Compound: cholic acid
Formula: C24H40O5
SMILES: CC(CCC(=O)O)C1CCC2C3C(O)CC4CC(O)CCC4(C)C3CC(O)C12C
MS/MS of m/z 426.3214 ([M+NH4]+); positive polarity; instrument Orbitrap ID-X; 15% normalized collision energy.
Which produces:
- s [>30%]: 355.2627 [C24H35O2+],373.2733 [C24H37O3+]
- m [5-30%]: 391.2839 [C24H39O4+],426.3201
- w [<5%]: 337.2523 [C24H33O+]
